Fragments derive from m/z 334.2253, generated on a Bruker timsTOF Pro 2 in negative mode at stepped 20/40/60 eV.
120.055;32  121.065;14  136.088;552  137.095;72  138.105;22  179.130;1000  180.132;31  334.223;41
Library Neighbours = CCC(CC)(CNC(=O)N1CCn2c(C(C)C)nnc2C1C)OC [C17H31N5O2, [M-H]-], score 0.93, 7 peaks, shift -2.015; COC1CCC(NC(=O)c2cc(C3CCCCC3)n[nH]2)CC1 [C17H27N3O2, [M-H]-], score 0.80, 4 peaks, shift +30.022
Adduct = [M-H]-
Candidate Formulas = C17H29N5O2 (+1.3 ppm), C16H33NO6 (+5.3 ppm), C15H28F3N5 (+8.6 ppm), C17H34FNO2S (+9.4 ppm), C12H27F2N9 (-9.5 ppm); 11 CHNOPSFCl formulas within 10 ppm
Formula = C17H29N5O2
Precursor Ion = C17H28N5O2-
Smiles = CC(C)c1nnc2n1CCN(C(=O)NCC1CC(C)(C)CO1)C2C
